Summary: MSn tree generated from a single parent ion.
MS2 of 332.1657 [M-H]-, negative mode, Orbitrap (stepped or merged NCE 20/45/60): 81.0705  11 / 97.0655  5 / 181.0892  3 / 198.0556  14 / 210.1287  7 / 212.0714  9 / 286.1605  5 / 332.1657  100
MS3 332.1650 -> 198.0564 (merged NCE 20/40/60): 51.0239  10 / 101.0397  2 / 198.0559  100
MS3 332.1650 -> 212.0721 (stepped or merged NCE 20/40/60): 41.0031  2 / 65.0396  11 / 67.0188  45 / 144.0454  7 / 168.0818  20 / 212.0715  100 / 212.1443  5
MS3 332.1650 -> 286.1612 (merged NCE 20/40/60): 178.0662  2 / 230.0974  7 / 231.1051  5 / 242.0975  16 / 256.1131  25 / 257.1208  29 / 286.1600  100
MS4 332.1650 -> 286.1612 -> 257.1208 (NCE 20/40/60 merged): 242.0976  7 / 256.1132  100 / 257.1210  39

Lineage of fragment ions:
C22H22NO2- -(C10H14)-> C12H8NO2-
C22H22NO2- -(C9H12)-> C13H10NO2-
C22H22NO2- -(CH2O2)-> C21H20N- -(C2H5)-> C19H15N-
1. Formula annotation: C22H23NO2
2. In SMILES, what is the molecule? CCCCc1c(O)cc(-c2ccccc2)n(Cc2ccccc2)c1=O
